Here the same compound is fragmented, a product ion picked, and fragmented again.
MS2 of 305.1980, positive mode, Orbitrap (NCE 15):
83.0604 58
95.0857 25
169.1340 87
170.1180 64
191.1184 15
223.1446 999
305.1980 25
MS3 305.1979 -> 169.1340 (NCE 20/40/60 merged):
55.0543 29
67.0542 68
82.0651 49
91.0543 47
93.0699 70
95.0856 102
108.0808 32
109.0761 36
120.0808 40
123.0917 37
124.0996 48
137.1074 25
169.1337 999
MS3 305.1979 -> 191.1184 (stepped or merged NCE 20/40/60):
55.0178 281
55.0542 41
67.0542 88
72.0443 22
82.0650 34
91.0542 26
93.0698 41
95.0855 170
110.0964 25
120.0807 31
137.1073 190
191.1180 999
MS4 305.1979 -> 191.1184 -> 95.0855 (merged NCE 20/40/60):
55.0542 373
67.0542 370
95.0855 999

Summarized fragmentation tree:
C16H25N4O2+ -(C7H8N2O)-> C9H17N2O+
C16H25N4O2+ -(C5H10N2O)-> C11H15N2O+ -(C4H4N2O)-> C7H11+
Which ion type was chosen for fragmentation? [M+H]+
Formula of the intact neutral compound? C16H24N4O2
What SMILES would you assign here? COCC1(c2noc(CCn3cc(C)cn3)n2)CCCCC1
